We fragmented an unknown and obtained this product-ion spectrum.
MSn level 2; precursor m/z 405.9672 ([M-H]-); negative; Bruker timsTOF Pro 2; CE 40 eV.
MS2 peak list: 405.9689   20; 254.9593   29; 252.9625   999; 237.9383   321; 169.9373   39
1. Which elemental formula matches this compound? C16H11BrFN3O2S
2. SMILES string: COc1cc(Br)cc(C(=O)Nc2nc(-c3ccc(F)cc3)ns2)c1
